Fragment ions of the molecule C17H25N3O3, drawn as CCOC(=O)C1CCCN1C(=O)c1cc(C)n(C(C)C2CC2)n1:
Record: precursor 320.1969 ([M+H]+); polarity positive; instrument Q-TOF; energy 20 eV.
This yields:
s above 30% of base peak at m/z 177.1030 [C10H13N2O+] 178.0980 [C9H12N3O+] 206.0933 [C10H12N3O2+] 246.1610 [C14H20N3O+] 252.1348 [C12H18N3O3+] 320.1976 [C17H26N3O3+].
m 5-30% at m/z 109.0406 [C5H5N2O+] 144.1025 [C7H14NO2+].
CCS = 178.3
